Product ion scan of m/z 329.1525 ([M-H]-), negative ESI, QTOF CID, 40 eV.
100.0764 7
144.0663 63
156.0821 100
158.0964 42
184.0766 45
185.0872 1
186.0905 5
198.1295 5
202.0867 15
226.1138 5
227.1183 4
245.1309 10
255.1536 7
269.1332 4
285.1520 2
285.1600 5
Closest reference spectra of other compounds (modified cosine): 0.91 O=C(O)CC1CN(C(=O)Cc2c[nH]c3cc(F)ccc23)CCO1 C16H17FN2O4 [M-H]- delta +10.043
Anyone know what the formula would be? C18H22N2O4
Structure, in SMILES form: C(=O)(Cc1c[nH]c2c(CC)cccc12)N1CCOC(CC(=O)O)C1
